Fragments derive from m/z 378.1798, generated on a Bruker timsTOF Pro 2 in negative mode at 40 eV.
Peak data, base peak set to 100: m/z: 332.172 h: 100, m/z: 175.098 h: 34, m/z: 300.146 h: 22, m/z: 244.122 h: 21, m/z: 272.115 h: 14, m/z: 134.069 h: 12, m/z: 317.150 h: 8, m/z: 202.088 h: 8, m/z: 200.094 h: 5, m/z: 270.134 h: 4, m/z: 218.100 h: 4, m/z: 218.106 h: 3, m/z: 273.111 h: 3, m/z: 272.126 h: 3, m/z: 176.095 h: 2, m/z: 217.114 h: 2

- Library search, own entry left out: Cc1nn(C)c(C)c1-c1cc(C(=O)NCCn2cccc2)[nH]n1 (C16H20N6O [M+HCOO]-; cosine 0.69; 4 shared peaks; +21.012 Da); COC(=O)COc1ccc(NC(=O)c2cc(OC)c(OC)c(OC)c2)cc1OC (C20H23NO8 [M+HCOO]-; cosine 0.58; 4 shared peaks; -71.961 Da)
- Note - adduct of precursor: [M+HCOO]-
- Candidate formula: C16H23N5O3
- Assign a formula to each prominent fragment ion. 332.172 C16H22N5O3-; 300.146 C15H18N5O2-; 272.115 C13H14N5O2-; 244.122 C12H14N5O-; 218.106 C10H12N5O-; 200.094 C10H10N5-; 175.098 C9H11N4-
- Can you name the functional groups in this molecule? amide; methoxy; pyrazole
- SMILES: COC1CCOCC1NC(=O)c1cc(-c2c(C)nn(C)c2C)n[nH]1
